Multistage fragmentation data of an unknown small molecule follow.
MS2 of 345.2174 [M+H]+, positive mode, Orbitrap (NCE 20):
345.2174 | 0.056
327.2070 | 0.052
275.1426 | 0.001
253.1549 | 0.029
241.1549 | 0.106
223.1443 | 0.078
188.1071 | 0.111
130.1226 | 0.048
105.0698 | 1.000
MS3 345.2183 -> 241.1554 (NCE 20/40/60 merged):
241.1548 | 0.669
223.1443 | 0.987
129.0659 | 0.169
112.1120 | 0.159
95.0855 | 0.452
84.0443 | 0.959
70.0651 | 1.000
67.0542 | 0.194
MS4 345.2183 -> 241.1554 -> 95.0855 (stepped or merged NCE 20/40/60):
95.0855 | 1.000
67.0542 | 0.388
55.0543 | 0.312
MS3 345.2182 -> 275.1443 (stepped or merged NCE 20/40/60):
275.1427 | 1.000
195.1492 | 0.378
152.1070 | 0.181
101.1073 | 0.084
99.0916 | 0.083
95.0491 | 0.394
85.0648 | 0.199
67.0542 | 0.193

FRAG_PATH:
C20H29N2O3+ -(C8H8)-> C12H21N2O3+ -(C5H10N2O3)-> C7H11+
1. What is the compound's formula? C20H28N2O3
2. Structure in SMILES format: Cc1ccc(CN2C(=O)CCC2C(=O)N2CCCC2CC(C)O)cc1
